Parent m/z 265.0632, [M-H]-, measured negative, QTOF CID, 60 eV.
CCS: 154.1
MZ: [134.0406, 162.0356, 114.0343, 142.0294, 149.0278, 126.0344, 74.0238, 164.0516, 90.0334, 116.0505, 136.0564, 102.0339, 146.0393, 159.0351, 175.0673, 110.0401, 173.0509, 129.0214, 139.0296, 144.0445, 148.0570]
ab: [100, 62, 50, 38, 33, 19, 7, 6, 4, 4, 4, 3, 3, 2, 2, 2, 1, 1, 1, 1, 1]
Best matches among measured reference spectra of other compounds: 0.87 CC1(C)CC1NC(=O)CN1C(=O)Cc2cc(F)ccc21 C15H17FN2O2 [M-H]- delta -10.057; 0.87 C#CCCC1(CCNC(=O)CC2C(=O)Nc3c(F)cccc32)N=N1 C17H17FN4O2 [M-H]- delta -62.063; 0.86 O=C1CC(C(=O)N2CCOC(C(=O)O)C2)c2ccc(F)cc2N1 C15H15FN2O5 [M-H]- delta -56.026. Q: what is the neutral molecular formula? C12H11FN2O4. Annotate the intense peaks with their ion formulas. 162.0356 C9H5FNO-, 134.0406 C8H5FN-, 114.0343 C8H4N-. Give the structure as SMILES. O=C(O)CNC(=O)C1CC(=O)Nc2cc(F)ccc21.
